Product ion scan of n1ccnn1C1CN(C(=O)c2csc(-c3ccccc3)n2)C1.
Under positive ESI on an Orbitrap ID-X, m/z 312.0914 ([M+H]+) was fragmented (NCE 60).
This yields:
206.027 [999]; 160.021 [639] (C9H6NS+); 56.979 [171]; 116.049 [134]; 133.011 [49]; 84.974 [38]; 188.028 [31]; 178.032 [27]
